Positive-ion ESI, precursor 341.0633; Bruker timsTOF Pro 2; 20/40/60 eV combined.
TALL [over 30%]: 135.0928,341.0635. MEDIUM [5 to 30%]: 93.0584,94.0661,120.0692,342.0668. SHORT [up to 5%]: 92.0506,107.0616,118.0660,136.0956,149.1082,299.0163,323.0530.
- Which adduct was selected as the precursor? [M+H]+
- neutral_monoisotopic_mass: 340.0551
- formula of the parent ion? C14H17N2O4S2+
- Major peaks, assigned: 135.0928 C8H11N2+; 94.0661 C6H8N+; 93.0584 C6H7N+
- Ion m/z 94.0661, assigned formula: C6H8N+
- What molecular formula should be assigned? C14H16N2O4S2
- What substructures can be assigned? carboxylic acid, sulfonamide, pyridine, thiophene
- Translate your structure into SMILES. CC(C)N(Cc1cccnc1)S(=O)(=O)c1csc(C(=O)O)c1
